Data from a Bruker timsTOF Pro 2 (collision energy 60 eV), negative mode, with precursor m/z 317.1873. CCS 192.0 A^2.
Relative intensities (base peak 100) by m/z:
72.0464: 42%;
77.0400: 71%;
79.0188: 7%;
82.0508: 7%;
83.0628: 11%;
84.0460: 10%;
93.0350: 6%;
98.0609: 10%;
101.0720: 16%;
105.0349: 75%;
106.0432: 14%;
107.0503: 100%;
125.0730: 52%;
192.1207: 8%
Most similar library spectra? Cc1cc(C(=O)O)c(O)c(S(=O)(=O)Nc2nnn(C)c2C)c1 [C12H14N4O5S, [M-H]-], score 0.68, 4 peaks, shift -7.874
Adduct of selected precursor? [M-H]-
Exact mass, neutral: 318.1943
Which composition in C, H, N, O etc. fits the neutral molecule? C18H26N2O3
Annotated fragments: 125.0730 C6H9N2O-, 107.0503 C7H7O-, 105.0349 C7H5O-, 77.0400 C6H5-, 72.0464 C3H6NO-
Structure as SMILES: CC(O)(CC(=O)N1CCN(Cc2ccc(O)cc2)CC1)C1CC1
Structure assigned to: 3-cyclopropyl-3-hydroxy-1-{4-[(4-hydroxyphenyl)methyl]piperazin-1-yl}butan-1-one
